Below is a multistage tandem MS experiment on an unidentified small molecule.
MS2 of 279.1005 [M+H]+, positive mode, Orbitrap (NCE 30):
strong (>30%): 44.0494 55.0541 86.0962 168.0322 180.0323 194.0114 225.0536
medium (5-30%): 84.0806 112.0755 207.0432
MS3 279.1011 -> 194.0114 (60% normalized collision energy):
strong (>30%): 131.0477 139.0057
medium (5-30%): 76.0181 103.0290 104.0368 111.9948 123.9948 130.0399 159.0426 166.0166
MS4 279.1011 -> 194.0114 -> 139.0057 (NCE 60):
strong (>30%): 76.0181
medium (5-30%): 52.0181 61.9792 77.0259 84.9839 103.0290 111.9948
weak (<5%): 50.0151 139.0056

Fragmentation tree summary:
C13H16ClN4O+ -(C5H11N)-> C8H5ClN3O+ -(C2HNO)-> C6H4ClN2+
1. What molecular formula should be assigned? C13H15ClN4O
2. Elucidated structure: CN(CC1CC1)C(=O)Nc1ccc(Cl)c2cn[nH]c12
